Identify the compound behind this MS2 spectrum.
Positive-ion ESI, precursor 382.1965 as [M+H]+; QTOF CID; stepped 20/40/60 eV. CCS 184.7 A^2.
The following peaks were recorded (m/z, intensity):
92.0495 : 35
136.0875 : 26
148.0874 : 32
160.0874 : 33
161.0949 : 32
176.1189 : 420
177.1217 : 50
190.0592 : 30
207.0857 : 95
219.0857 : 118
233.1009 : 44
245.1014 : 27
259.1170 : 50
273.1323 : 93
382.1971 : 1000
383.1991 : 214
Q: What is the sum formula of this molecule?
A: C17H22F3N7
Q: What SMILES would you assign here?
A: CN(C)c1cc(C(F)(F)F)nc(N2CCCC(c3n[nH]c(C4CC4)n3)C2)n1
Q: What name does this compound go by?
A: 2-[3-(5-cyclopropyl-1H-1,2,4-triazol-3-yl)piperidin-1-yl]-N,N-dimethyl-6-(trifluoromethyl)pyrimidin-4-amine
